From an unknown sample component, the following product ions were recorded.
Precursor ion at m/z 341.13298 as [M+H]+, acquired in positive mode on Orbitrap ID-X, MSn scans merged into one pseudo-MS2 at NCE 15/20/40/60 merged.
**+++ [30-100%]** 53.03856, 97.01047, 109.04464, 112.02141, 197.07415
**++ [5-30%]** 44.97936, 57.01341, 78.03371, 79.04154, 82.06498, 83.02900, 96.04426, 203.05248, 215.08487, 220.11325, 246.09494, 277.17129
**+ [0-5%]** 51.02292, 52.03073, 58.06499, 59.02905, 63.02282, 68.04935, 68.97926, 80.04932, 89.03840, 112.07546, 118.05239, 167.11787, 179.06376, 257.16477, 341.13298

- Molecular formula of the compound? C16H21FN2O3S
- What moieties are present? amide, sulfonamide, benzene ring, piperidine, aryl fluoride
- SMILES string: N1(S(=O)(=O)Cc2ccc(F)cc2)CCC(C(=O)NC2CC2)CC1
